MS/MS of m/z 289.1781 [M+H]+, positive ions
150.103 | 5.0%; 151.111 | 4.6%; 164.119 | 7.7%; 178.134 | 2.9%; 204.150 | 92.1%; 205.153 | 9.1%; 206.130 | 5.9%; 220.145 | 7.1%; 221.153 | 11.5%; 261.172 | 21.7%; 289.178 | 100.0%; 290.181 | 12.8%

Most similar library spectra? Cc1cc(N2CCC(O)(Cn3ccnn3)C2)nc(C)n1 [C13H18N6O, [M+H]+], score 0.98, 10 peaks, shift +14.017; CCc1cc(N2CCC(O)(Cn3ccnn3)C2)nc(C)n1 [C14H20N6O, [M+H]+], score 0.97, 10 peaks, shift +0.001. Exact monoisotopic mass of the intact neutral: 288.1699. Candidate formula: C14H20N6O. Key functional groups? alcohol; pyrrolidine; pyrimidine. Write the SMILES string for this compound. C1CN(c2cc(C)nc(CC)n2)CC1(O)Cn1ccnn1. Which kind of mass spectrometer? Bruker timsTOF Pro 2. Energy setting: 20 eV. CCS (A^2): 169.3.
